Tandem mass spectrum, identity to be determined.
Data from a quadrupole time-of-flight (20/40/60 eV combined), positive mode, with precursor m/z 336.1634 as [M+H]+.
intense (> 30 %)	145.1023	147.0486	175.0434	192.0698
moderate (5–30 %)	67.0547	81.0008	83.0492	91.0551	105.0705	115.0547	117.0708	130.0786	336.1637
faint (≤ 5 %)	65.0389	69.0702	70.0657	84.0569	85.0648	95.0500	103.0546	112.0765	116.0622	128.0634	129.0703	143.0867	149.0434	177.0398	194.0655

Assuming [M+H]+, subtracting the adduct gives 336.1634 - 1.0073 = 335.1561 Da for the neutral.
Taking C18H25NO3S from the 38 candidates at 10 ppm (+1.8 ppm error, RDBE 7).
Identify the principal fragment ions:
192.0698 C7H14NO3S+, loss of C11H12
175.0434 C7H11O3S+, loss of C11H15N
147.0486 C6H11O2S+, loss of C12H15NO
145.1023 C11H13+, loss of C7H13NO3S
117.0708 C9H9+, loss of C9H17NO3S
The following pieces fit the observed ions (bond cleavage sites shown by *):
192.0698 *NC(=O)CC1(CS(C)(=O)=O)CC1
175.0434 *C(=O)CC1(CS(C)(=O)=O)CC1
147.0486 *CC1(CS(C)(=O)=O)CC1
145.1023 *C1(C)CCc2ccccc2C1
The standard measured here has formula C18H25NO3S and structure CC1(NC(=O)CC2(CS(C)(=O)=O)CC2)CCc2ccccc2C1.
